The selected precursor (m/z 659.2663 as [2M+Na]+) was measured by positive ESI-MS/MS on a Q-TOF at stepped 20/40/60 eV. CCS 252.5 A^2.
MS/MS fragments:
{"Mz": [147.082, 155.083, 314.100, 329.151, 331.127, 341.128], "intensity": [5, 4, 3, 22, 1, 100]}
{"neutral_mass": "318.1380", "formula": "C17H19FN2O3", "precursor_ion": "C34H38F2N4NaO6+", "rdbe": "9", "smiles": "CCCc1nc(C(=O)N2CC(O)CC2c2cccc(F)c2)co1"}
